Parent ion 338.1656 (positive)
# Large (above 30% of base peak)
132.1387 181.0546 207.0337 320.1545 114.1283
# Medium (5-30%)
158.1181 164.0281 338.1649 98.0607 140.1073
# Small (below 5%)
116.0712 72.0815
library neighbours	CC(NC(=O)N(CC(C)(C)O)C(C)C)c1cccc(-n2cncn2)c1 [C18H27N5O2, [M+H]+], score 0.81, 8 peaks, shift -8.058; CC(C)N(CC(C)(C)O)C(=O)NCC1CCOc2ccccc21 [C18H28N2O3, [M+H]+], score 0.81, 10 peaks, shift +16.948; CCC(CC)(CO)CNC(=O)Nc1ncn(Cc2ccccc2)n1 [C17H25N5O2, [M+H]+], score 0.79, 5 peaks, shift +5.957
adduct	[M+H]+
neutral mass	337.1572
formula	C15H23N5O2S
precursor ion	C15H24N5O2S+
fragments	320.1545 C15H22N5OS+, 207.0337 C8H7N4OS+, 181.0546 C7H9N4S+, 132.1387 C7H18NO+, 114.1283 C7H16N+
name	3-(2-hydroxy-2-methylpropyl)-3-(propan-2-yl)-1-{[3-(thiophen-2-yl)-1H-1,2,4-triazol-5-yl]methyl}urea
smiles	C(C)(C)N(CC(C)(C)O)C(=O)NCc1nc(-c2cccs2)n[nH]1
instrument	Bruker timsTOF Pro 2
collision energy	20 eV
ccs	183.6
